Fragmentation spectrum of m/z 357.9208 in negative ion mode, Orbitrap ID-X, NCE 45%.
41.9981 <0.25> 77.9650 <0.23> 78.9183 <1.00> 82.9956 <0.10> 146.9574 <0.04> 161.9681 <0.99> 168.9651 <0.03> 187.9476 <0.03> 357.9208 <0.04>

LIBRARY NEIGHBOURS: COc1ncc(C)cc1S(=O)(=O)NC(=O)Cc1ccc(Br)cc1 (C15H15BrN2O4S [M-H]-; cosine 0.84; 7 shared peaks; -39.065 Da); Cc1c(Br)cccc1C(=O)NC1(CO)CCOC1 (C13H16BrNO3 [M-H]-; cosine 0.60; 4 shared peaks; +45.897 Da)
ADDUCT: [M-H]-
NEUTRAL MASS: 358.9285
FORMULA: C12H10BrNO3S2
FRAGMENTS: 161.9681 C4H4NO2S2-; 78.9183 Br-; 41.9981 CNO-
RDBE: 8
SMILES: O=C(Cc1ccc(Br)cc1)NS(=O)(=O)c1cccs1
